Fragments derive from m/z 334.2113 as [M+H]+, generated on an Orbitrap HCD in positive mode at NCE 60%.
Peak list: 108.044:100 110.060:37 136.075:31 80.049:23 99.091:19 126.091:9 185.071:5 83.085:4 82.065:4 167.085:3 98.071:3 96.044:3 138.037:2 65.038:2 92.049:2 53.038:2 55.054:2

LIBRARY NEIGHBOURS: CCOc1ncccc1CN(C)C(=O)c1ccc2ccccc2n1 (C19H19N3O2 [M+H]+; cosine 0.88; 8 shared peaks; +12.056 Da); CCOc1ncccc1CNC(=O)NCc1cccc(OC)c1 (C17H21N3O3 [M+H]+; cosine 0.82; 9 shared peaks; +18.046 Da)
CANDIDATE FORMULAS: C13H28ClN7O (-1.1 ppm), C18H27N3O3 (-3.7 ppm), C16H26F3N3O (+3.7 ppm); 9 CHNOPSFCl formulas within 5 ppm
FORMULA: C18H27N3O3
GROUPS: amide; pyridine; piperidine
NAME: 2-(1-ACETYLPIPERIDIN-4-YL)-N-[(2-ETHOXYPYRIDIN-3-YL)METHYL]-N-METHYLACETAMIDE
SMILES: CCOc1ncccc1CN(C)C(=O)CC1CCN(C(C)=O)CC1
